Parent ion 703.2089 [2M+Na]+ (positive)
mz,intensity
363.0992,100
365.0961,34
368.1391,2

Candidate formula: C18H17ClN4O
Which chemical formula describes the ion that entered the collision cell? C36H34Cl2N8NaO2+
Instrument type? Bruker timsTOF Pro 2
Energy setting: 40 eV
Collision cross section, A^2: 254.8
